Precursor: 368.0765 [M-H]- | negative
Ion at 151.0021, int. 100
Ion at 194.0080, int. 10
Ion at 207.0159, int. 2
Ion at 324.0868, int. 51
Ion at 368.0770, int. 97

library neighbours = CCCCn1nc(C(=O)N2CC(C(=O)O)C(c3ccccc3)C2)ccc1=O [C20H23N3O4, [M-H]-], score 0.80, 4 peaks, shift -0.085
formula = C20H16FNO3S
precursor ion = C20H15FNO3S-
fragments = 324.0868 C19H15FNOS-, 194.0080 C9H5FNOS-, 151.0021 C8H4FS-
neutral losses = CO2 (carbon dioxide) to 324.0868
rdbe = 13
smiles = O=C(O)C1CN(C(=O)c2cc3cc(F)ccc3s2)CC1c1ccccc1
instrument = Bruker timsTOF Pro 2
collision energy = 20 eV
ccs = 192.2
